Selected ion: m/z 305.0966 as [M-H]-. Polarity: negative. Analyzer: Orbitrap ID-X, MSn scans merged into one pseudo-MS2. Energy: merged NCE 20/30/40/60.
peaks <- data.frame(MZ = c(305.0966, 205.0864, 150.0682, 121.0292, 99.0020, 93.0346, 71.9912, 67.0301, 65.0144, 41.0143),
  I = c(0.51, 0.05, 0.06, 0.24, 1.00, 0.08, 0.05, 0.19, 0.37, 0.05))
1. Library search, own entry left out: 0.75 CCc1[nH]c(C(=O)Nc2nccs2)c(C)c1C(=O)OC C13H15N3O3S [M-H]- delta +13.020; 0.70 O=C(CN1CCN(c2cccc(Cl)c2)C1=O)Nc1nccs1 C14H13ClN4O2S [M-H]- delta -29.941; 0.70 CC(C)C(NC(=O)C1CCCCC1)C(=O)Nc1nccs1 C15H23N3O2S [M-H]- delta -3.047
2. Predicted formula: C15H18N2O3S
3. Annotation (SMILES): CCOc1ccc(CC(=O)Nc2nccs2)cc1OCC
4. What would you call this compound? 2-(3,4-diethoxyphenyl)-N-(1,3-thiazol-2-yl)acetamide
